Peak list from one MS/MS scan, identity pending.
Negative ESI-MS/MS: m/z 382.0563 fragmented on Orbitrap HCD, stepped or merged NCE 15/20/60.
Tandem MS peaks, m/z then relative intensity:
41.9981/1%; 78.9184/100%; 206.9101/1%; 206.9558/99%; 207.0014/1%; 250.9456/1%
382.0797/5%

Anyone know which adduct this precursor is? [M-H]-
Assigned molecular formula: C19H18BrN3O
functional_groups: amide, nitrile, benzene ring, pyridine, aryl bromide
Structure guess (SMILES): CCCC(NC(=O)C(C#N)=Cc1cccc(Br)n1)c1ccccc1
